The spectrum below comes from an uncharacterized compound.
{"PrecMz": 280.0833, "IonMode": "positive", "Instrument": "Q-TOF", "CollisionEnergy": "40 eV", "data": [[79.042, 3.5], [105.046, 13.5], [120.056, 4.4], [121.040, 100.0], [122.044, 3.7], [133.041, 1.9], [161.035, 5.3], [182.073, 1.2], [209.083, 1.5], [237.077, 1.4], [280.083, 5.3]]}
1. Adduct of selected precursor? [M+H]+
2. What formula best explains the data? C14H9N5O2
3. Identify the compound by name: 4-[3-(pyridin-4-yl)-1,2,4-oxadiazol-5-yl]-2,3-dihydro-1H-1,3-benzodiazol-2-one
4. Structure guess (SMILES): O=c1[nH]c2cccc(-c3nc(-c4ccncc4)no3)c2[nH]1
